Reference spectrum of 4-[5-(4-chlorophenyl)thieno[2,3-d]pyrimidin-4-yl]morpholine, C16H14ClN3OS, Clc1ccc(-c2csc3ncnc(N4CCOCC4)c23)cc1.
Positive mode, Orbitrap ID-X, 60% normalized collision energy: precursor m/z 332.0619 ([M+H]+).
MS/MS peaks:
44.049:16 [C2H6N+] 86.060:6 [C4H8NO+] 107.049:4 121.065:3 199.045:13 201.034:4 212.040:9 [C12H8N2S+] 219.998:26 225.048:10 226.056:9 234.013:4 243.998:4 244.994:7 [C12H6ClN2S+] 247.009:21 [C12H8ClN2S+] 252.059:5 [C14H10N3S+] 259.009:3 [C13H8ClN2S+] 260.004:10 [C12H7ClN3S+] 261.025:100 288.036:51 [C14H11ClN3S+] 332.062:59 [C16H15ClN3OS+].
